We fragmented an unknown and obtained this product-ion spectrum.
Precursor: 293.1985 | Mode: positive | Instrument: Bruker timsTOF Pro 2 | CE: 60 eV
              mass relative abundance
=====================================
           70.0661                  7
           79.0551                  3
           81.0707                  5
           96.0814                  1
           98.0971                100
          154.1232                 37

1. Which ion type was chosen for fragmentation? [M+H]+
2. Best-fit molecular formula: C15H24N4O2
3. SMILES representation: CCC(=O)Nc1cnn(CC2CCCCN2C(=O)CC)c1
4. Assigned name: N-{1-[(1-propanoylpiperidin-2-yl)methyl]-1H-pyrazol-4-yl}propanamide
